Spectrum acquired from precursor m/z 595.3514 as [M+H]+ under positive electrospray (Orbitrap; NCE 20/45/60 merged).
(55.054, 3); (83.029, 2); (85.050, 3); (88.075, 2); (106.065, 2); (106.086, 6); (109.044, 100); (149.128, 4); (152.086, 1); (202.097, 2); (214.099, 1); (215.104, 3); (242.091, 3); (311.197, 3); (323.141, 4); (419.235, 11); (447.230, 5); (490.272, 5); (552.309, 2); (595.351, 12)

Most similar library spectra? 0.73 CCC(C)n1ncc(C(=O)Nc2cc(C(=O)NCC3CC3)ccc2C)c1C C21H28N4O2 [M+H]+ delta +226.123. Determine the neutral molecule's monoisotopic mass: 594.3442. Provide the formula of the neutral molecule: C31H43FN8O3. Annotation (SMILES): NCCOCCOCCNC(=O)Cc1ccc(Nc2nc(NCc3ccc(F)cc3)nc(NCC3CCCCC3)n2)cc1. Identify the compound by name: AP-III-a4.
